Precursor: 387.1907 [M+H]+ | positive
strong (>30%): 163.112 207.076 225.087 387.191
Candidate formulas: C17H30F3O4P (+0.1 ppm), C24H31ClS (-0.2 ppm), C16H26F4N2O4 (+1.4 ppm), C21H26N2O5 (-1.9 ppm), C10H28ClN10O2P (+2.9 ppm); 41 CHNOPSFCl formulas within 5 ppm
Formula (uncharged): C21H26N2O5
Annotated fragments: 225.087 C10H13N2O4+, 207.076 C10H11N2O3+, 163.112 C11H15O+
Can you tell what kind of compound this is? Organoheterocyclic compounds > Benzoxazines > Benzoxazinones
Which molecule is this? Olodaterol
SMILES: COc1ccc(CC(C)(C)NCC(O)c2cc(O)cc3c2OCC(=O)N3)cc1
MS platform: Orbitrap ID-X
Which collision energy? 15% (normalized)
